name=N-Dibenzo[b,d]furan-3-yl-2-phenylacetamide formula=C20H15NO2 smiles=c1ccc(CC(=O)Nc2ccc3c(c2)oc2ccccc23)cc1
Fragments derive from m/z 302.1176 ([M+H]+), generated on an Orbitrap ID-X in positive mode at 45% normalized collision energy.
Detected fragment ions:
m/z 91.0541:0.68 [C7H7+] 156.0806:0.21 [C11H10N+] 183.0678:0.03 [C12H9NO+] 184.0756:1.00 [C12H10NO+] 302.1181:0.02 [C20H16NO2+].
